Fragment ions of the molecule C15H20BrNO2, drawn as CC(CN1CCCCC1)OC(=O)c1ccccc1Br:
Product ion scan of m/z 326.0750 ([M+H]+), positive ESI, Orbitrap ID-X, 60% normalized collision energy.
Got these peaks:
(55.054, 4.4)  (58.065, 5.4)  (69.069, 8.6)  (70.065, 5.0)  (72.080, 2.9)  (84.080, 7.7)  (94.041, 5.1)  (98.096, 3.0)  (124.111, 2.9)  (126.127, 55.7)  (182.944, 100.0)
